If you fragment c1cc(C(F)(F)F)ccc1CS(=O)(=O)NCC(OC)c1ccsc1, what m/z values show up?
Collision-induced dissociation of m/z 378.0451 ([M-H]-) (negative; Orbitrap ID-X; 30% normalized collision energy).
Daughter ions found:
Dominant (30-100%): m/z 64.9695 91.9803
Intermediate (5-30%): m/z 63.9618 [O2S-] 78.9726 159.0413 238.0139 378.0434 [C15H15F3NO3S2-]
Minor (0-5%): m/z 79.9568 [O3S-] 159.9647
